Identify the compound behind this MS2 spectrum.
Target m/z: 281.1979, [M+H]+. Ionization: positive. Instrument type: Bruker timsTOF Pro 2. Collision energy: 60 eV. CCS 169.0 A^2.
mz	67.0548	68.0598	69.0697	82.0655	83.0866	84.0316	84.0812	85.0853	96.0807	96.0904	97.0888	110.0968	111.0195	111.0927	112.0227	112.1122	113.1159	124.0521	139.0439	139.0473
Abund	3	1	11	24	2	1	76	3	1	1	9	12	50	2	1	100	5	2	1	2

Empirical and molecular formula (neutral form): C14H24N4O2
SMILES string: CCOc1cc(C(=O)N(C)C2CCN(CC)CC2)n[nH]1
